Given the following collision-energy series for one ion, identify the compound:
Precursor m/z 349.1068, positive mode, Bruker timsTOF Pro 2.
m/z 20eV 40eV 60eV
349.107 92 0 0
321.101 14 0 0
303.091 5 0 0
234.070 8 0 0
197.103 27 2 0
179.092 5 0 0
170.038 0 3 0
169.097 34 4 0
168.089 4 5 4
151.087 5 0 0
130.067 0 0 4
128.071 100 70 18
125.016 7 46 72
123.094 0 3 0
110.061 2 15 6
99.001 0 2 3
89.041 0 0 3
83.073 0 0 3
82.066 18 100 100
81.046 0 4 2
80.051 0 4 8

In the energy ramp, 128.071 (C6H10NO2+) starts as the base peak and 82.066 (C5H8N+) ends as it.
1. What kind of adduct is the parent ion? [M+H]+
2. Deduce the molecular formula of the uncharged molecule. C16H17ClN4O3
3. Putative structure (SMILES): O=C(Cc1ccc(Cl)cc1)NC1CC(C(=O)O)CC1n1ccnn1
